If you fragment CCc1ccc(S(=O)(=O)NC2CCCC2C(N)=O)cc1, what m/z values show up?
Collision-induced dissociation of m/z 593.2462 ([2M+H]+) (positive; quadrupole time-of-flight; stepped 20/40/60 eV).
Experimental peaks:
67.0552 <3> = C5H7+; 95.0498 <21> = C6H7O+; 105.0677 <3>; 105.0714 <17> = C8H9+; 168.0489 <3> = C8H10NOS+; 169.0324 <36> = C8H9O2S+; 252.1041 <4> = C13H18NO2S+; 280.1006 <100> = C14H18NO3S+; 297.1265 <62> = C14H21N2O3S+
Collision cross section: 235.9
